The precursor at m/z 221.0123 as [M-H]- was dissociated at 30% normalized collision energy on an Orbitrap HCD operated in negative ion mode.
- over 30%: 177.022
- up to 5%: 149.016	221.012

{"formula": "C10H7ClN2O2", "fragments": "177.022 C9H6ClN2-", "rdbe": "8", "smiles": "O=C(O)c1cn[nH]c1-c1ccc(Cl)cc1"}
